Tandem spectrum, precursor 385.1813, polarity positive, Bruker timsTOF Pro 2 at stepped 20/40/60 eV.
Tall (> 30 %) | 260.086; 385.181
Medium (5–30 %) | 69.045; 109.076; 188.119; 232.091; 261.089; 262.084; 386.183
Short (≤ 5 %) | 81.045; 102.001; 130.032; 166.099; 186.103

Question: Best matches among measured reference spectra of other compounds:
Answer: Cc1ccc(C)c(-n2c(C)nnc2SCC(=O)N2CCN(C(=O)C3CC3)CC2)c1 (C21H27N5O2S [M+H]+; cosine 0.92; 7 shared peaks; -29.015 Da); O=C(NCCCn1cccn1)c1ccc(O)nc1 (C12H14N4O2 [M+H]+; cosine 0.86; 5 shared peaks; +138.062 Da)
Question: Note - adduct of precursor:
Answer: [M+H]+
Question: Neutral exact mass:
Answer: 384.1732
Question: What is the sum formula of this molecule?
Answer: C19H24N6OS
Question: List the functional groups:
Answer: amide, thioether, benzene ring, pyrazole
Question: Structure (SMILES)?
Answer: c1ccn(CCCNC(=O)CSc2nnc(C)n2-c2cc(C)ccc2C)n1
Question: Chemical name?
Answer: 2-{[4-(2,5-dimethylphenyl)-5-methyl-4H-1,2,4-triazol-3-yl]sulfanyl}-N-[3-(1H-pyrazol-1-yl)propyl]acetamide
